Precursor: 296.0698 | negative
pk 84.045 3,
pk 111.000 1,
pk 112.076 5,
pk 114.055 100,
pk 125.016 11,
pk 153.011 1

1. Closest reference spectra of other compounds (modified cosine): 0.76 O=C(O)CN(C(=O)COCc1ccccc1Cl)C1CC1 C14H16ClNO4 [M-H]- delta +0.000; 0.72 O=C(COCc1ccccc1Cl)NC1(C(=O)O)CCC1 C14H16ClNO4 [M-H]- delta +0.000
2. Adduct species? [M-H]-
3. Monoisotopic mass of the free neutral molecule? 297.0768
4. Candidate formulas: C14H16ClNO4 (+1.0 ppm), C10H14F3N3O2S (+4.0 ppm), C8H17ClN5O3P (+4.5 ppm), C8H16F4NO4P (+6.0 ppm), C7H12F5N3O4 (+7.7 ppm); 45 CHNOPSFCl formulas within 10 ppm
5. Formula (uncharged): C14H16ClNO4
6. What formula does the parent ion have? C14H15ClNO4-
7. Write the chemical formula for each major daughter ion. 125.016 C7H6Cl-, 114.055 C5H8NO2-, 112.076 C6H10NO-, 84.045 C4H6NO-
8. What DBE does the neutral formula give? 7
9. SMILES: O=C(O)C1CCCN1C(=O)COCc1ccccc1Cl
10. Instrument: Bruker timsTOF Pro 2
11. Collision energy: 40 eV
12. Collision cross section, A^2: 169.0
